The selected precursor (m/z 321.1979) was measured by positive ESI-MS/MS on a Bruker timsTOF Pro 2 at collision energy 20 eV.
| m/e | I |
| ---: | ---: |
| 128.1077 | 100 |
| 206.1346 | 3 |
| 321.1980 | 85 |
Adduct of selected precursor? [M+H]+. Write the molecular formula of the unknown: C18H25FN2O2. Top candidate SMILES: CC(C)(C(=O)NCC1(c2ccc(F)cc2)CC1)N1CCOCC1.
